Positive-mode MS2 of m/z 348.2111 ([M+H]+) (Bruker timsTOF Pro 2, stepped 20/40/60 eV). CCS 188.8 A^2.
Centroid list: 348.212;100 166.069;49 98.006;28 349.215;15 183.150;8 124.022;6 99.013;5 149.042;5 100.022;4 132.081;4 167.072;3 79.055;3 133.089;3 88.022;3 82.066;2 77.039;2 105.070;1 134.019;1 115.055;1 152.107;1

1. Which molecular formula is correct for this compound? C19H29N3OS
2. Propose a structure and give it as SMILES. O=C1CCCCN1C1CCN(Cc2cnc(C3CCCC3)s2)CC1
